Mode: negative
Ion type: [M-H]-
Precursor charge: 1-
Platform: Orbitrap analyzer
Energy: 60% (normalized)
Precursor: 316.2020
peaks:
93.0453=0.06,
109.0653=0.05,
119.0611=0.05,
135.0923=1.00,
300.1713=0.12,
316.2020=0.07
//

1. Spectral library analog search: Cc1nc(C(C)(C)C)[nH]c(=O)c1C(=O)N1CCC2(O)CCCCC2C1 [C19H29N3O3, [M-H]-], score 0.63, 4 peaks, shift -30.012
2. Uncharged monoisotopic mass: 317.2103
3. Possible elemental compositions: C13H28ClN7 (-0.6 ppm), C11H24FN9O (+1.6 ppm), C8H25F2N9O2 (-2.1 ppm), C18H27N3O2 (-3.3 ppm), C16H26F3N3 (+4.4 ppm); 6 CHNOPSFCl formulas within 5 ppm
4. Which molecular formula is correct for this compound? C18H27N3O2
5. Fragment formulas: 300.1713 C17H22N3O2-, 135.0923 C8H11N2-, 119.0611 C7H7N2-, 109.0653 C7H9O-, 93.0453 C5H5N2-
6. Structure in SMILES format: CC(C)c1cncc(NC(=O)C2CCC(C(=O)N(C)C)CC2)c1
